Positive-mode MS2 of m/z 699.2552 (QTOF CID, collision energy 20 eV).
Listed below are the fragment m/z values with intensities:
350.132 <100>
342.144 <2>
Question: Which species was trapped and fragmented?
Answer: [2M+H]+
Question: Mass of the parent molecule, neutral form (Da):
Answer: 349.1238
Question: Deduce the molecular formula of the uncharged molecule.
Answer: C17H17F2N3O3
